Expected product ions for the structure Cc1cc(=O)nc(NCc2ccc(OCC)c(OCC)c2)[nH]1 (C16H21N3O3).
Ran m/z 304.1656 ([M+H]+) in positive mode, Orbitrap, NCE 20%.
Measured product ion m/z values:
**STRONG (>30%)** 138.0661 [C6H8N3O+], 179.1068 [C11H15O2+]
**MEDIUM (5-30%)** 151.0753 [C9H11O2+], 304.1660 [C16H22N3O3+]
